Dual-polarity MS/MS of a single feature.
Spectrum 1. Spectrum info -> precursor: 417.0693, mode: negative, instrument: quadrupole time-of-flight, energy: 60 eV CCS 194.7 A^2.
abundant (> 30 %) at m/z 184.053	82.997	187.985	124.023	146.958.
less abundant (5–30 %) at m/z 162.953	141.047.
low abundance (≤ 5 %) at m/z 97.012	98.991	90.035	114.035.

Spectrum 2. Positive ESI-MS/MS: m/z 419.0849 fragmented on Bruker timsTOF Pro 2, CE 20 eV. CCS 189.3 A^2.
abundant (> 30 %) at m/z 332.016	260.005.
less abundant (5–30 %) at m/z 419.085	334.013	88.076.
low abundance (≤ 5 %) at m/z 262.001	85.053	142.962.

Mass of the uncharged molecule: 418.0766 from 417.0693 as [M-H]-, 418.0776 from 419.0849 as [M+H]+.
1. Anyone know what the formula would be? C18H18N4O4S2
2. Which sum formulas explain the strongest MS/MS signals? from the [M+H]+ precursor, 332.016 C14H10N3O3S2+; 260.005 C9H10NO4S2+; 88.076 C4H10NO+
3. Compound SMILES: O=C(Nc1cccc(-c2ccn[nH]2)c1)c1sccc1S(=O)(=O)N1CCOCC1
